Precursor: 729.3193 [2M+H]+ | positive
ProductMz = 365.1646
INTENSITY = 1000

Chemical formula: C17H24N4O3S. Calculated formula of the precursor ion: C34H49N8O6S2+. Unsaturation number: 8. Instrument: Bruker timsTOF Pro 2. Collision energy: 40 eV. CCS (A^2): 267.2.
